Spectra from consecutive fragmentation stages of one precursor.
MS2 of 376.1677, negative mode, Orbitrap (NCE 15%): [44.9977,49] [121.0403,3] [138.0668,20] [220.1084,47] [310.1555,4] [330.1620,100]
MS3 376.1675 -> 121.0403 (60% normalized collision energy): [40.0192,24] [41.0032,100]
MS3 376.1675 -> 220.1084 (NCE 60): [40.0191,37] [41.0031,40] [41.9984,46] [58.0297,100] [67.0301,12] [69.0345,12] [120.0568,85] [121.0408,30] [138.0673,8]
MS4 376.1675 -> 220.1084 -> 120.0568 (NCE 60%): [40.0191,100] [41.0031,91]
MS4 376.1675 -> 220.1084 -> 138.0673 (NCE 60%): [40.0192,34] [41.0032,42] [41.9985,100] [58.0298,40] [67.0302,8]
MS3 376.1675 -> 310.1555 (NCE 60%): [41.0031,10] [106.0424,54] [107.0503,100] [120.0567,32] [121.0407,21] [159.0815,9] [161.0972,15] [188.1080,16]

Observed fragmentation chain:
C19H23FN3O4- -(C13H18FNO3)-> C6H5N2O-
C19H23FN3O4- -(C8H9FO2)-> C11H14N3O2- -(C5H8O2)-> C6H6N3-
C19H23FN3O4- -(C8H9FO2)-> C11H14N3O2- -(C5H6O)-> C6H8N3O-
C19H23FN3O4- -(CH3FO2)-> C18H20N3O2-
Adduct	[M+HCOO]-
Formula	C18H22FN3O2
Smiles	C(CC(=O)N1CCC(O)(Cc2ccccc2F)CC1)c1cnc[nH]1
Name	1-{4-[(2-fluorophenyl)methyl]-4-hydroxypiperidin-1-yl}-3-(1H-imidazol-4-yl)propan-1-one
